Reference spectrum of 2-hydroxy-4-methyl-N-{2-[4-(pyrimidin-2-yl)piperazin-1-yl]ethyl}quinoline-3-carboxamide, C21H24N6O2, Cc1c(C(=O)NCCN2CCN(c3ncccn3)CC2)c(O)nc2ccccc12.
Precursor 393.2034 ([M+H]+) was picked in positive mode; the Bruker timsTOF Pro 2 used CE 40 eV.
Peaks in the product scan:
strong (>30%): 229.0975 [C13H13N2O2+] 185.0713 [C11H9N2O+]
medium (5-30%): 186.0553 [C11H8NO2+]
weak (<5%): 148.0873 [C8H10N3+] 191.1294 [C10H15N4+] 122.0714 [C6H8N3+]
Ion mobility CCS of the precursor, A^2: 196.3
